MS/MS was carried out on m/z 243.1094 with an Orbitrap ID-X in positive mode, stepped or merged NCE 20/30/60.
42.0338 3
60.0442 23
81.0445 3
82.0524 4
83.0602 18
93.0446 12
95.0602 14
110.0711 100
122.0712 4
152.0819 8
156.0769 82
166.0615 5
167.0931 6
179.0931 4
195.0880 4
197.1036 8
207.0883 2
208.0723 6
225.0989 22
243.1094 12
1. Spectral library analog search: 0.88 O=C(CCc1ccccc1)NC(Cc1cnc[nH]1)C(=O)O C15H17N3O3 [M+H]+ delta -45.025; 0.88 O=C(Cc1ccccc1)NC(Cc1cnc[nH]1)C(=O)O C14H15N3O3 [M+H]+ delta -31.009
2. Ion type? [M+H]+
3. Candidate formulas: C6H15FN4O5 (-2.2 ppm), C9H14N4O4 (+2.6 ppm), C7H19N2O5P (-4.3 ppm); 7 CHNOPSFCl formulas within 5 ppm
4. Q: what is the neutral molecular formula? C9H14N4O4
5. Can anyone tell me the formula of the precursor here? C9H15N4O4+
6. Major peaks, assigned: 156.0769 C6H10N3O2+, 110.0711 C5H8N3+, 60.0442 C2H6NO+
7. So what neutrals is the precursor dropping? C3H5NO2 (a serine residue) to 156.0769
8. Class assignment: Carboxylic acids and derivatives / Amino acids, peptides, and analogues
9. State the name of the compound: Ser-His
10. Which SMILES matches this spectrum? NC(CO)C(=O)NC(Cc1cnc[nH]1)C(=O)O
